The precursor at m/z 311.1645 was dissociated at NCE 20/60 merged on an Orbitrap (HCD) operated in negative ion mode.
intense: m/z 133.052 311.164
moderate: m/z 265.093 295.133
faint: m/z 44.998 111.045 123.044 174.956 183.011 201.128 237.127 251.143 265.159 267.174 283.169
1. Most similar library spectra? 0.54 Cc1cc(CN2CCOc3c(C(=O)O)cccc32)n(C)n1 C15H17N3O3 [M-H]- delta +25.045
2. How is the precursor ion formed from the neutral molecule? [M-H]-
3. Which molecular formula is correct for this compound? C20H24O3
4. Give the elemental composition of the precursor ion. C20H23O3-
5. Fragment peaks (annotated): 295.133 C19H19O3-, 251.143 C18H19O-, 44.998 CHO2-
6. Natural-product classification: Terpenoids / Diterpenoids / Abeoabietane diterpenoids
7. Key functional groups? lactone; phenol; benzene ring
8. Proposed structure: CC(C)c1ccc2c(c1O)CCC1C3=C(CCC21C)C(=O)OC3
9. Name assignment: Triptophenolide
